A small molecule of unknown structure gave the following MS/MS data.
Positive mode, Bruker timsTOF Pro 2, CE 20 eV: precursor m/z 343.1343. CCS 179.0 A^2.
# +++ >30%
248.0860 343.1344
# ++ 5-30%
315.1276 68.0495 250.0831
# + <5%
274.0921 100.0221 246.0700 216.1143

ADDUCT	[M+H]+
FORMULA	C16H18N6OS
SMILES	C=CCn1c(SCc2cn(C)nn2)nnc1-c1ccccc1OC
